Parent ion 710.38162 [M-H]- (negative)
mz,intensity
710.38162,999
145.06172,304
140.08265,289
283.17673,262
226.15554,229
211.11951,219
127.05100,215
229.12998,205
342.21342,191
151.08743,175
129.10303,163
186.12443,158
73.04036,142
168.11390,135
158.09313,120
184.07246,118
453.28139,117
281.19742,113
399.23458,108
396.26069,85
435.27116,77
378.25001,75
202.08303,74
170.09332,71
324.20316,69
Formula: C31H53N9O10
Fragments: 229.12998 C9H17N4O3-; 226.15554 C11H20N3O2-; 211.11951 C9H15N4O2-; 151.08743 C8H11N2O-; 145.06172 C5H9N2O3-; 140.08265 C6H10N3O-; 129.10303 C6H13N2O-; 127.05100 C5H7N2O2-
Groups: carboxylic acid; amide; primary amine; pyrrolidine
Name: Gplgiagq
Smiles: CCC(C)C(NC(=O)CNC(=O)C(CC(C)C)NC(=O)C1CCCN1C(=O)CN)C(=O)NC(C)C(=O)NCC(=O)NC(CCC(N)=O)C(=O)O
Instrument: Orbitrap ID-X
Collision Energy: stepped or merged NCE 20/45/60
